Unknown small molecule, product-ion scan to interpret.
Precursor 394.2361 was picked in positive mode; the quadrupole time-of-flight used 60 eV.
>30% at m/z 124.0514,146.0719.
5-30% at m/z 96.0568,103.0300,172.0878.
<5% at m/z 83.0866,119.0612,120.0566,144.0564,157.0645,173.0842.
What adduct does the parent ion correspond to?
[M+H]+
Report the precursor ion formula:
C21H28N7O+
Which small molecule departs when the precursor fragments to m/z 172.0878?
C11H18N4O
Formula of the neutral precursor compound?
C21H27N7O
How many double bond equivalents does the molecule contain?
12
Annotated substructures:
aniline nitrogen, nitrile, urea, pyridine, piperazine, pyrazole
Output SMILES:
Cc1cc(NC(=O)N2CCN(c3ccc(C#N)cn3)CC2)nn1C1CCCCC1
